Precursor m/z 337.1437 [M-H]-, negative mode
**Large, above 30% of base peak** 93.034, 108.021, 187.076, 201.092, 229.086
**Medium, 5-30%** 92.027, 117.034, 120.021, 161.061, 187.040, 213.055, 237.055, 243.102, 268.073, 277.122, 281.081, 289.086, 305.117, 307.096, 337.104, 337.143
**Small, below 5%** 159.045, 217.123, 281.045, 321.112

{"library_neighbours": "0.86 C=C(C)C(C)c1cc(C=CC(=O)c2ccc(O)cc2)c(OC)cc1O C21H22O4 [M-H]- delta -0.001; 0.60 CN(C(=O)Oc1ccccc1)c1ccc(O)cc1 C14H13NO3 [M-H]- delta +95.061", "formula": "C21H22O4", "fragments": "305.117 C20H17O3-; 229.086 C14H13O3-; 201.092 C13H13O2-; 187.076 C12H11O2-; 161.061 C10H9O2-; 120.021 C7H4O2-; 108.021 C6H4O2-; 93.034 C6H5O-", "neutral_losses": "CH4O (methanol) to 305.117", "class": "Phenylpropanoids and polyketides > Linear 1,3-diarylpropanoids > Chalcones and dihydrochalcones", "smiles": "C=CC(C)(C)c1cc(C=CC(=O)c2ccc(OC)cc2)c(O)cc1O", "instrument": "Orbitrap ID-X", "collision_energy": "NCE 45"}
